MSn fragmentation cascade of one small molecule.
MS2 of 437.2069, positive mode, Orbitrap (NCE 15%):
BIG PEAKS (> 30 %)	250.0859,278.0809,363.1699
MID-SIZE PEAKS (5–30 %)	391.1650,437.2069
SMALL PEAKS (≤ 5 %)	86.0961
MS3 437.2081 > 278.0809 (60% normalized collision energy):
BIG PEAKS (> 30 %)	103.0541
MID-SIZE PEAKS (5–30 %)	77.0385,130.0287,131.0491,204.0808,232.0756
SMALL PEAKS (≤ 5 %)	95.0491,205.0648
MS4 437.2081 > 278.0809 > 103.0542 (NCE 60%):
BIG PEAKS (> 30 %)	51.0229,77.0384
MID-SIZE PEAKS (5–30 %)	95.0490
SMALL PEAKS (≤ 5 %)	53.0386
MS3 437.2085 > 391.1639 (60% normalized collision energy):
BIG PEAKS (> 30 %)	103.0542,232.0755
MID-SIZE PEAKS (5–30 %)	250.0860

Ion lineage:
C25H29N2O5+ -(C8H17NO2)-> C17H12NO3+ -(C9H5NO3)-> C8H7+
C25H29N2O5+ -(C2H6O)-> C23H23N2O4+
Adduct: [M+H]+
Formula: C25H28N2O5
Smiles: CCOC(=O)C(CC(C)C)NC(=O)C(Cc1ccccc1)N1C(=O)c2ccccc2C1=O
